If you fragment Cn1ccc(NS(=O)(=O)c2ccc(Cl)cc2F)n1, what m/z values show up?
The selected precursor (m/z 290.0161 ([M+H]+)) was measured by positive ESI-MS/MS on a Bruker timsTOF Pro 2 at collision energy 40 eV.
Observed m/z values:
96.056: 100; 97.064: 83; 69.045: 9; 183.013: 6; 189.070: 5
CCS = 156.9
